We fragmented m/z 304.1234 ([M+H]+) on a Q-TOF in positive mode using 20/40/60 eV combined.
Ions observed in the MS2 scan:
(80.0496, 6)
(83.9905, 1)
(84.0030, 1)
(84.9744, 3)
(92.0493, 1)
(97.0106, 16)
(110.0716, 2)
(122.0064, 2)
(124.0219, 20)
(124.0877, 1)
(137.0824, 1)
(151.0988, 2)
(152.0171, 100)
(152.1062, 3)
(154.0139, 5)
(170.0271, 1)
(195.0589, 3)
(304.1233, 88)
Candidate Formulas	C11H18FN5O2S (-1.3 ppm), C14H17N5OS (+2.4 ppm), C11H15F2N5O3 (+6.0 ppm), C8H17ClF3N7 (-8.2 ppm), C8H22ClN5O3S (+9.7 ppm); 35 CHNOPSFCl formulas within 10 ppm
Formula	C14H17N5OS
Fragments	152.0171 C7H6NOS+; 124.0219 C6H6NS+
Smiles	CCc1nnc2n1CCN(C(=O)c1csc(C3CC3)n1)C2
